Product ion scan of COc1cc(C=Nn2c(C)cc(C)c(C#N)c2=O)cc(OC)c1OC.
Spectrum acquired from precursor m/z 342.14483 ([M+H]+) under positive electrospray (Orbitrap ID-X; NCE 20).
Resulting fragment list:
139.07527|4%  149.07083|66%  152.04658|3%  156.04138|2%  167.07027|21%  185.08081|21%  194.08112|100%  342.14414|10%
